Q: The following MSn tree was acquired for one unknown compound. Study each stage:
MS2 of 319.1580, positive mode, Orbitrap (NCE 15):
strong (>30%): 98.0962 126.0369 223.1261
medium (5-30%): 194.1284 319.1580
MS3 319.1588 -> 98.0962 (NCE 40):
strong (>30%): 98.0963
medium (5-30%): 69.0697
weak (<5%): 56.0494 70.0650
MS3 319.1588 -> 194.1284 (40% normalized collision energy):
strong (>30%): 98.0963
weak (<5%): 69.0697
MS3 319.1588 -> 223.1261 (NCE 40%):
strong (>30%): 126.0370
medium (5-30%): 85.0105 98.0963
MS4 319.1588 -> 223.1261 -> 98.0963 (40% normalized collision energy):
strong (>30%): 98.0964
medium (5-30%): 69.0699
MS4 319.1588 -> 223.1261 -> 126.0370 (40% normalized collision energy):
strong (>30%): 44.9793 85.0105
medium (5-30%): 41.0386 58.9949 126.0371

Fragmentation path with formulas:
C16H23N4OS+ -(C10H11N3OS)-> C6H12N+
C16H23N4OS+ -(C6H7NS)-> C10H16N3O+
C16H23N4OS+ -(C4H4N2O)-> C12H19N2S+ -(C6H7NS)-> C6H12N+
C16H23N4OS+ -(C4H4N2O)-> C12H19N2S+ -(C6H11N)-> C6H8NS+
What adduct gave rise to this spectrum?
[M+H]+
Neutral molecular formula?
C16H22N4OS
Report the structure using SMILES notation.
Cc1nc(C)c(CN2CCC(COc3cnccn3)CC2)s1
